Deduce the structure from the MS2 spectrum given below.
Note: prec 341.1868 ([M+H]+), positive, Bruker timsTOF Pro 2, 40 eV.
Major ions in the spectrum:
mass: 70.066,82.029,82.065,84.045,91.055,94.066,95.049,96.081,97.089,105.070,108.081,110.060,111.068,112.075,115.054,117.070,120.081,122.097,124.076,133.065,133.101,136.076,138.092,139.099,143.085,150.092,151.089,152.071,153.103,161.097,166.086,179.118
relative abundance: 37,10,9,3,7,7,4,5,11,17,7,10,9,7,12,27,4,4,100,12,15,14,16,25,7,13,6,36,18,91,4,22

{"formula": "C20H24N2O3", "smiles": "Cc1cc(C2CCCN2C(=O)C(C)Oc2ccc3c(c2)CCC3)on1"}
